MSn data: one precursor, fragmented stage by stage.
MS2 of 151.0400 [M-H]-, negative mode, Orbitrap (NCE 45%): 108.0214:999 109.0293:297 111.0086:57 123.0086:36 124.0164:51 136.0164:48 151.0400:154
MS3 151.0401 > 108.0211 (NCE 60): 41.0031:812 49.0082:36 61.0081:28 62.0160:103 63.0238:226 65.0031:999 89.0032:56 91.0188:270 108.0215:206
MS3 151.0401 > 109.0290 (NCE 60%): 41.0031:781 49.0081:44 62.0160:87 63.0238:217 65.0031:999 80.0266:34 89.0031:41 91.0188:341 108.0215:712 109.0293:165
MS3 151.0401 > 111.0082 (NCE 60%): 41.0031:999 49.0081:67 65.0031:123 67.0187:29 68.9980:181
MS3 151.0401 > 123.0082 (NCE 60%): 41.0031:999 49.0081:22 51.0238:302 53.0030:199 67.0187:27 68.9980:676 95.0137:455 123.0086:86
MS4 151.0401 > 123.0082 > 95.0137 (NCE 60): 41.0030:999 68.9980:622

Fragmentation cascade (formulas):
C8H7O3- -(C2H3O)-> C6H4O2-
C8H7O3- -(C2H2O)-> C6H5O2-
C8H7O3- -(C3H4)-> C5H3O3-
C8H7O3- -(C2H4)-> C6H3O3- -(CO)-> C5H3O2-
Formula	C8H8O3
Class	Organooxygen compounds / Carbonyl compounds
Smiles	CC(=O)c1ccc(O)c(O)c1
Name	3',4'-Dihydroxyacetophenone
Main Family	Pinaceae
